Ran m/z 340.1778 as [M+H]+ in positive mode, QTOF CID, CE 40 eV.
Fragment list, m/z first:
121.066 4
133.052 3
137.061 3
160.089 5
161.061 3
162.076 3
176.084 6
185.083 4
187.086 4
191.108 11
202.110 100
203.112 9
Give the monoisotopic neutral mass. 339.1695. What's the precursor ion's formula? C18H22N5O2+. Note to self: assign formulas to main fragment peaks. 202.110 C10H12N5+, 191.108 C12H15O2+, 185.083 C10H9N4+, 162.076 C7H8N5+, 121.066 C8H9O+. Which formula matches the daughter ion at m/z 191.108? C12H15O2+. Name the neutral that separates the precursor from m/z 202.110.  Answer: C8H10O2. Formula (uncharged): C18H21N5O2. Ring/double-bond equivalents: 11. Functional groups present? methoxy; aniline nitrogen; benzene ring; pyrrolidine; pyrazole; pyrimidine. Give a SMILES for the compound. COc1ccc(C2CCCN2c2ncnc3c2cnn3C)c(OC)c1. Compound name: 2-(2,4-dimethoxyphenyl)-1-{1-methyl-1H-pyrazolo[3,4-d]pyrimidin-4-yl}pyrrolidine.
